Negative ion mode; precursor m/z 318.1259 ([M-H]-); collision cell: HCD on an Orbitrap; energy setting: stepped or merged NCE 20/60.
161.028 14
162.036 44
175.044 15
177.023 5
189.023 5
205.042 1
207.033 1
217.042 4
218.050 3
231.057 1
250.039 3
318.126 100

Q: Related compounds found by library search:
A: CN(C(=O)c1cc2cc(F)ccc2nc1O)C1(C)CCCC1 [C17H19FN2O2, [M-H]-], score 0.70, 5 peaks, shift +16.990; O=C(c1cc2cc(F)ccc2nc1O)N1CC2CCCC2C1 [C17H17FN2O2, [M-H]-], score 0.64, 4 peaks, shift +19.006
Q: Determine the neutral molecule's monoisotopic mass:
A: 319.1332
Q: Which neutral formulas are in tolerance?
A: C16H18FN3O3 (-0.1 ppm), C8H20ClF2N7O2 (-1.0 ppm), C17H22NO3P (-1.7 ppm), C13H22ClF4NO (+1.8 ppm), C9H15F2N9O2 (+4.7 ppm); 21 CHNOPSFCl formulas within 5 ppm
Q: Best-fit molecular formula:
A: C16H18FN3O3
Q: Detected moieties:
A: amide; tertiary amine; benzene ring; pyridine; morpholine; aryl fluoride
Q: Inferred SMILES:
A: O=C(NCCN1CCOCC1)c1c[nH]c2c(F)cccc2c1=O
